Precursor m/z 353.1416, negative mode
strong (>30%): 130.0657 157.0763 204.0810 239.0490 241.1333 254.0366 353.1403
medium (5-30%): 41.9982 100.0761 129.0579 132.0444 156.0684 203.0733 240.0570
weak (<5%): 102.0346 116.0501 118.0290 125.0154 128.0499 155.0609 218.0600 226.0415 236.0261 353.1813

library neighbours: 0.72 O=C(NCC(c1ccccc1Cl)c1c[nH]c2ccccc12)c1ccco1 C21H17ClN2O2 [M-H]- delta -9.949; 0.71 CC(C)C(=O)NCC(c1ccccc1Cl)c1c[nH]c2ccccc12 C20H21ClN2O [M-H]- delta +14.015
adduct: [M-H]-
neutral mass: 354.1499
formula: C21H23ClN2O
fragments: 241.1333 C15H17N2O-; 204.0810 C15H10N-; 130.0657 C9H8N-
rdbe: 11
class: Indoles
name: N-[2-(2-chlorophenyl)-2-(1H-indol-3-yl)ethyl]-3-methylbutanamide
smiles: CC(C)CC(=O)NCC(c1ccccc1Cl)c1c[nH]c2ccccc12
instrument: Orbitrap ID-X, MSn scans merged into one pseudo-MS2
collision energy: merged NCE 20/30/40/60
